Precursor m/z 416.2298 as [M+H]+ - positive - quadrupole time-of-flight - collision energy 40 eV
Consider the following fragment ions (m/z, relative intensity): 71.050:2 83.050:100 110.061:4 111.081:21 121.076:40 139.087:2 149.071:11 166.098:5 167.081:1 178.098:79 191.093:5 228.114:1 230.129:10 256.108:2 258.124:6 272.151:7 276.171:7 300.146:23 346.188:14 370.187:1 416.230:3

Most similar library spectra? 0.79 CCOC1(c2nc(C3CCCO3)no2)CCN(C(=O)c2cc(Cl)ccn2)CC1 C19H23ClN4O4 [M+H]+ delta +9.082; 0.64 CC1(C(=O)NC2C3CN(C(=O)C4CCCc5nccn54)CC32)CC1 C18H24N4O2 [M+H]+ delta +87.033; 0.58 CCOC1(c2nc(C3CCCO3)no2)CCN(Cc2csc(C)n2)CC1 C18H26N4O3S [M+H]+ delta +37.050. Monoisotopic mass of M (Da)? 415.2220. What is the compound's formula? C21H29N5O4. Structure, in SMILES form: CCOC1(c2nc(C3CCCO3)no2)CCN(C(=O)c2cc(N(C)C)ccn2)CC1. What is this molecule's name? 2-(4-ethoxy-4-{3-[(2R)-oxolan-2-yl]-1,2,4-oxadiazol-5-yl}piperidine-1-carbonyl)-N,N-dimethylpyridin-4-amine.
